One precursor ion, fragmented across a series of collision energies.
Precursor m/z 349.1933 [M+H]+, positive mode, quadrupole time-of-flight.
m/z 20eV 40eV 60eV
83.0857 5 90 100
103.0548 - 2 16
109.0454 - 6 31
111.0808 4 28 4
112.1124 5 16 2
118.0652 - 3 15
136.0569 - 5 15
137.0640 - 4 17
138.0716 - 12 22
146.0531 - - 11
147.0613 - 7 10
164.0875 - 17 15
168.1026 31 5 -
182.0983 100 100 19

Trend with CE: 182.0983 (C10H13FNO+) dominant early, 83.0857 (C6H11+) dominant late.
Candidate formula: C19H25FN2O3. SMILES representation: O=C(NCC(=O)N1CCOC(c2cccc(F)c2)C1)C1CCCCC1. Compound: N-{2-[2-(3-fluorophenyl)morpholin-4-yl]-2-oxoethyl}cyclohexanecarboxamide.
